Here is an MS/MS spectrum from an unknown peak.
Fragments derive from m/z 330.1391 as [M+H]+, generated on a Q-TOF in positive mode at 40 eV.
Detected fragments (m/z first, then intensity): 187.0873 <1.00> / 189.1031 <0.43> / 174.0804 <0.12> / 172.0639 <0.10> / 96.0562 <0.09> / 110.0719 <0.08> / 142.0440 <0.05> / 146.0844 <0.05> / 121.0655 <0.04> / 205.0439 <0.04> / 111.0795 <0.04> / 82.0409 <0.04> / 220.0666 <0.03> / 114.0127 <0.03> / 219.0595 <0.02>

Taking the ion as [M+H]+, the neutral mass is 330.1391 - 1.0073 = 329.1318 Da.
Formula: C16H19N5OS, +2.4 ppm, RDBE 10 (one of 46 candidates at 10 ppm).
Here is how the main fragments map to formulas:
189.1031 C11H13N2O+, loss of C5H7N3S
187.0873 C11H11N2O+, loss of C5H9N3S
146.0844 C9H10N2+, loss of C7H10N3OS
142.0440 C5H8N3S+, loss of C11H12N2O
121.0655 C8H9O+, loss of C8H11N5S
110.0719 C5H8N3+, loss of C11H12N2OS
96.0562 C4H6N3+, loss of C12H14N2OS
Which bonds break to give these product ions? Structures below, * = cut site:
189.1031 *c1nccn1-c1ccc(OC)cc1C
187.0873 *c1nccn1-c1ccc(OC)cc1C
142.0440 *SCc1ncnn1CC
121.0655 *c1ccc(OC)cc1C
Spectrum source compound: CCn1ncnc1CSc1nccn1-c1ccc(OC)cc1C, C16H19N5OS.
